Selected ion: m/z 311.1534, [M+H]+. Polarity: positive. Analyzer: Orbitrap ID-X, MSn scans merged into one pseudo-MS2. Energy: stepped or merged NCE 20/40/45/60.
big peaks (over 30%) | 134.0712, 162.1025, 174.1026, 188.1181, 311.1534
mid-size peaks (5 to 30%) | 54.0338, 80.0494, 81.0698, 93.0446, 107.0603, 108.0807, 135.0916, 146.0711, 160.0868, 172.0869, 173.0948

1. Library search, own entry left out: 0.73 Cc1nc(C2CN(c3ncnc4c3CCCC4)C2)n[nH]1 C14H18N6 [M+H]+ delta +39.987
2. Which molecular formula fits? C14H22N4O2S
3. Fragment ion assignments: 188.1181 C11H14N3+; 174.1026 C10H12N3+; 162.1025 C9H12N3+
4. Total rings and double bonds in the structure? 6
5. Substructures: sulfonamide, pyrimidine
6. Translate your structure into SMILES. CN(CC1CN(c2ncnc3c2CCCC3)C1)S(C)(=O)=O
